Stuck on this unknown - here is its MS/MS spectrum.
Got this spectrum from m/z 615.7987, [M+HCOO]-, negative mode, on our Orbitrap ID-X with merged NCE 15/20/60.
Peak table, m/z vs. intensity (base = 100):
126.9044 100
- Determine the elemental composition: C11H12I3NO2
- What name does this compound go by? Iopanoic acid
- Putative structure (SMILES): c1(I)cc(I)c(CC(CC)C(=O)O)c(I)c1N
